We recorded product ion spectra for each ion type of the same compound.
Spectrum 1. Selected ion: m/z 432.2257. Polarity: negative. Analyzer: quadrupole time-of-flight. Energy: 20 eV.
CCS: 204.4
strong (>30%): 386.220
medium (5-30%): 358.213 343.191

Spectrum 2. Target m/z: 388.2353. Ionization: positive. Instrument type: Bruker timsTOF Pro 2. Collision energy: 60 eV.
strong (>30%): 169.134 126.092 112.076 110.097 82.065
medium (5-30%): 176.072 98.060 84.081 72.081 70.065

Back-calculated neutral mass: 387.2275 from 432.2257 as [M+HCOO]-; 387.2280 from 388.2353 as [M+H]+.
1. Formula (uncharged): C20H29N5O3
2. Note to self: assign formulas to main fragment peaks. from the [M+HCOO]- precursor, 386.220 C20H28N5O3-
3. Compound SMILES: COc1ccc(-c2cn(CC(=O)NC3CCN(C(C)C)CC3)nn2)cc1OC
